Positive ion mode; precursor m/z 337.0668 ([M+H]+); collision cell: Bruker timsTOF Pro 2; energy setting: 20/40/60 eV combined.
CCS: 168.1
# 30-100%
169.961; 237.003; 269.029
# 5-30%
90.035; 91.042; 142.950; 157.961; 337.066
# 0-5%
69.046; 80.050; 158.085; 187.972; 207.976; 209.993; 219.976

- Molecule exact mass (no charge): 336.0586
- What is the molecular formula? C14H17BrN4O
- Ion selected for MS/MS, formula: C14H18BrN4O+
- Sum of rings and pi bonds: 8
- Structure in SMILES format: COC1CC(c2ncc[nH]2)N(Cc2ccc(Br)cn2)C1
